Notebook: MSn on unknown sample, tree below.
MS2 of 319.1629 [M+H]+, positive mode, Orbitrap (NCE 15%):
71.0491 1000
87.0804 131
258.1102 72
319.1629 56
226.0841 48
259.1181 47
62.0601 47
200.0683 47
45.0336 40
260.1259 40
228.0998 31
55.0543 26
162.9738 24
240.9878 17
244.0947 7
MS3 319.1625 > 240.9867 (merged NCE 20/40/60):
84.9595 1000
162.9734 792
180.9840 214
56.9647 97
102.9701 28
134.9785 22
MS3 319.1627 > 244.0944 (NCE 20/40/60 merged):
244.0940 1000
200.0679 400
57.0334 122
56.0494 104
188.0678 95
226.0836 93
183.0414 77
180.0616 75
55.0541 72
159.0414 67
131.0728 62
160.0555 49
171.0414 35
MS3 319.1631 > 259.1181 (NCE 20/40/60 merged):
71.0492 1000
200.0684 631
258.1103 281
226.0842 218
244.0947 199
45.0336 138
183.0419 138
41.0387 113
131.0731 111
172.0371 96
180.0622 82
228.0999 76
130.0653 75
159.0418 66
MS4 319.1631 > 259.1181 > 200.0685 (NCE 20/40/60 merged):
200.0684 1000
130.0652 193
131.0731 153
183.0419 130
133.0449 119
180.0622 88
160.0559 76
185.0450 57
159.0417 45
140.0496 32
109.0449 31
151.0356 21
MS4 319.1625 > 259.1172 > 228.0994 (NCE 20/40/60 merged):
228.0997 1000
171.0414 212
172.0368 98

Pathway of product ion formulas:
C15H22F3N2O2+ -(C3H9NO)-> C12H13F3NO+
C15H22F3N2O2+ -(C2H6NO)-> C13H16F3NO+ -(C3H7O)-> C10H9F3N+
C15H22F3N2O2+ -(C2H6NO)-> C13H16F3NO+ -(CH3O)-> C12H13F3N+
Anyone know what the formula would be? C15H21F3N2O2. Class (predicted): Benzenoids > Benzene and substituted derivatives > Trifluoromethylbenzenes. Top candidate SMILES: COCCCCC(=NOCCN)c1ccc(C(F)(F)F)cc1. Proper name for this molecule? fluvoxamine.
